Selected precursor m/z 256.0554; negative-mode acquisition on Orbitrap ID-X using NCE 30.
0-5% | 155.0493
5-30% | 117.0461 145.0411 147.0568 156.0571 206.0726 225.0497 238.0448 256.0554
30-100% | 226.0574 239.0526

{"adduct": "[M-H]-", "formula": "C13H11N3OS", "smiles": "ON=C(Cc1nc2ccccc2[nH]1)c1cccs1"}
